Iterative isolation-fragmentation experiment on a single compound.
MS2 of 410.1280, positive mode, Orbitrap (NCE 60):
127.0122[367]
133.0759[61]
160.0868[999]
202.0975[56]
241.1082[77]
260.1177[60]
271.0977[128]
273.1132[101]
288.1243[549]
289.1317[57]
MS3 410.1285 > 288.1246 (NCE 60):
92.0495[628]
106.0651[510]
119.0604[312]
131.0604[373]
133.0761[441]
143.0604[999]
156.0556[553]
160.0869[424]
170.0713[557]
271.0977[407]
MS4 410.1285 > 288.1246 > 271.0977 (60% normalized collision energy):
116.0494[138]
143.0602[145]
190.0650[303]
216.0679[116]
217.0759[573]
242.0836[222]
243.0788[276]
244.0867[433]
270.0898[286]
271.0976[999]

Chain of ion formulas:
C20H20N5O3S+ -(C3H6O3S)-> C17H14N5+ -(H3N)-> C17H11N4+
adduct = [M+H]+
formula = C20H19N5O3S
smiles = CC(=O)N1N=C(c2ccccc2NS(C)(=O)=O)CC1c1cccc2nccnc12
